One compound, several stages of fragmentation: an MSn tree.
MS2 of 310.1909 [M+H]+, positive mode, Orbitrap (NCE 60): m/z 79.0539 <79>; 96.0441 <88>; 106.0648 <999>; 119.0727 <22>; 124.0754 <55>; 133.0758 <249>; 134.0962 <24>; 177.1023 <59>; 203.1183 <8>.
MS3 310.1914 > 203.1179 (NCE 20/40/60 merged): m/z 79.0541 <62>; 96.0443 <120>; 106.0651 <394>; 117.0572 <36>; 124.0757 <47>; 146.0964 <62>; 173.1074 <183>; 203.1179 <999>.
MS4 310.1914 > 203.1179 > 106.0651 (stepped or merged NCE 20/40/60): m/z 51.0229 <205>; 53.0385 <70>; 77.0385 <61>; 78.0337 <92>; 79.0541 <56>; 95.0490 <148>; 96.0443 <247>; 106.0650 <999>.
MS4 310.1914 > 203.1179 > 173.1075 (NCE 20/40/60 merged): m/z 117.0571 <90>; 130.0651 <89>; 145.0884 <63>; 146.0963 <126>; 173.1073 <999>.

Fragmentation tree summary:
C19H24N3O+ -(C7H9N)-> C12H15N2O+ -(C5H7NO)-> C7H8N+
C19H24N3O+ -(C7H9N)-> C12H15N2O+ -(CH2O)-> C11H13N2+
Suggest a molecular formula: C19H23N3O. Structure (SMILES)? CCc1cccnc1C(=O)N1CCN(c2cccc(C)c2)CC1.
